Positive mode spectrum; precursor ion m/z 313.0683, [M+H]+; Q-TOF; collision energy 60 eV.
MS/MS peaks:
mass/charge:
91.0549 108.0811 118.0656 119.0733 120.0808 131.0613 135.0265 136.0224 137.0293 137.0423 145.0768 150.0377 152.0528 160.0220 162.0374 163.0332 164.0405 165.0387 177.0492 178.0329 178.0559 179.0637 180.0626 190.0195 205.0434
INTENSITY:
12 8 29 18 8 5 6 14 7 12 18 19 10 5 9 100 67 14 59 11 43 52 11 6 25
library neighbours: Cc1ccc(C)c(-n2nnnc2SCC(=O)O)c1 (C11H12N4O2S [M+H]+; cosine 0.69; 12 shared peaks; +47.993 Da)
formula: C13H16N2O3S2
precursor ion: C13H17N2O3S2+
fragments: 177.0492 C9H9N2S+; 164.0405 C8H8N2S+; 163.0332 C8H7N2S+
smiles: CCS(=O)(=O)CC(=O)Nc1nc2c(C)ccc(C)c2s1
